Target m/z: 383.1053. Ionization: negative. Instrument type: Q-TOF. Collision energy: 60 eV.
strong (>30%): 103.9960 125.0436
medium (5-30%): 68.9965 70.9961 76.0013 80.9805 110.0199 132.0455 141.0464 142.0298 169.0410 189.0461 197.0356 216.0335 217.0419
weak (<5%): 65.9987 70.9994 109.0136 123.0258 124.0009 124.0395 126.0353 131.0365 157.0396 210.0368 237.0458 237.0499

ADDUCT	[M-H]-
NEUTRAL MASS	384.1119
PRECURSOR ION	C18H18F3N2O2S-
FRAGMENTS	217.0419 C11H6FN2O2-; 169.0410 C10H5N2O-; 142.0298 C9H4NO-; 132.0455 C8H6NO-; 125.0436 C7H9S-; 110.0199 C6H6S-; 76.0013 C2F2N-; 68.9965 CF3-
FORMULA	C18H19F3N2O2S
RDBE	9
GROUPS	amide; benzene ring; thiophene; trifluoromethyl
SMILES	CCc1sc(C(=O)Nc2cc(C(=O)NCC(F)(F)F)ccc2C)cc1C
